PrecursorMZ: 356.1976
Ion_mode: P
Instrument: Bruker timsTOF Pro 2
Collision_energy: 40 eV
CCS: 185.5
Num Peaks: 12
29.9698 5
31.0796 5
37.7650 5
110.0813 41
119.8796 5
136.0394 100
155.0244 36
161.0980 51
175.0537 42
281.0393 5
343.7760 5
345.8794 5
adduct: [M+H]+
neutral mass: 355.1896
candidate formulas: C20H25N3O3 (+2.1 ppm), C10H23F2N9O3 (+3.2 ppm), C17H29ClF3NO (+3.8 ppm), C11H30N7O2PS (-4.5 ppm); 42 CHNOPSFCl formulas within 10 ppm
formula: C20H25N3O3
fragments: 161.0980 C11H13O+, 136.0394 C7H6NO2+
groups: amide, tertiary amine, benzene ring, pyridine, morpholine
smiles: Cc1cc(O)nc(C(=O)N(C)CC2OCCN(C)C2c2ccccc2)c1
